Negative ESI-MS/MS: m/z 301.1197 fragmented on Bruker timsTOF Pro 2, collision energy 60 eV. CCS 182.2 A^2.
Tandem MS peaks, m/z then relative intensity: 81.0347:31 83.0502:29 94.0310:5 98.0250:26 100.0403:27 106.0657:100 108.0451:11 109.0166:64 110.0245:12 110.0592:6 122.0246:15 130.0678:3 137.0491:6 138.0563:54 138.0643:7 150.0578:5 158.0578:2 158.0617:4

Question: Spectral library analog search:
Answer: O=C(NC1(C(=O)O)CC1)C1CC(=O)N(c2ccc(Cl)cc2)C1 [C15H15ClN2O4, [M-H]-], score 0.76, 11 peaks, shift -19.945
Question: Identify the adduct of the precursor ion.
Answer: [M-H]-
Question: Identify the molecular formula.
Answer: C16H18N2O4
Question: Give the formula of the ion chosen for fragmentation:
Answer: C16H17N2O4-
Question: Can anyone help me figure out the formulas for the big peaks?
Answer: 138.0563 C7H8NO2-, 122.0246 C6H4NO2-, 110.0245 C5H4NO2-, 109.0166 C5H3NO2-, 106.0657 C7H8N-, 100.0403 C4H6NO2-, 98.0250 C4H4NO2-, 81.0347 C5H5O-
Question: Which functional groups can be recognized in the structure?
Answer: carboxylic acid, amide, lactam, benzene ring
Question: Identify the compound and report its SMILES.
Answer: Cc1ccc(N2CC(C(=O)NC3(C(=O)O)CC3)CC2=O)cc1
